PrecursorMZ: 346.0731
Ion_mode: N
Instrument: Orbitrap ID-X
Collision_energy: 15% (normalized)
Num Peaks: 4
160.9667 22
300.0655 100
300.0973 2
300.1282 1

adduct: [M+HCOO]-
neutral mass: 301.0749
candidate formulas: C13H17Cl2N3O (+0.1 ppm), C12H17ClN3O2P (+0.7 ppm), C17H8FN5 (-4.9 ppm); 26 CHNOPSFCl formulas within 5 ppm
formula: C13H17Cl2N3O
rdbe: 6
name: N-cycloheptyl-N'-(2,6-dichloro-4-pyridinyl)urea
smiles: O=C(Nc1cc(Cl)nc(Cl)c1)NC1CCCCCC1
